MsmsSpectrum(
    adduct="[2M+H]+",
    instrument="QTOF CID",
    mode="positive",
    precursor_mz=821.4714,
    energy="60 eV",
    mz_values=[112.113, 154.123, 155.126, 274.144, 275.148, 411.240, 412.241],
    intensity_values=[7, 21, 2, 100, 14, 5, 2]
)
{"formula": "C23H30N4O3", "smiles": "CC1CCCC(C)N1C(=O)COc1ccc(C(=O)N2CCC(n3cccn3)C2)cc1", "name": "1-(2,6-dimethylpiperidin-1-yl)-2-{4-[3-(1H-pyrazol-1-yl)pyrrolidine-1-carbonyl]phenoxy}ethan-1-one"}
